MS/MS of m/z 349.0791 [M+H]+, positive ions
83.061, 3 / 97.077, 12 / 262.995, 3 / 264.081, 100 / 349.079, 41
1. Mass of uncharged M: 348.0715
2. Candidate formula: C15H16N4O2S2
3. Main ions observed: 264.081 C12H14N3O2S+, 97.077 C5H9N2+
4. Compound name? 2-({4-[(1,3-thiazol-2-yl)methyl]piperazin-1-yl}sulfonyl)benzonitrile
5. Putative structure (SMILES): N#Cc1ccccc1S(=O)(=O)N1CCN(Cc2nccs2)CC1
6. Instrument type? Bruker timsTOF Pro 2
7. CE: stepped 20/40/60 eV
8. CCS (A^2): 176.9
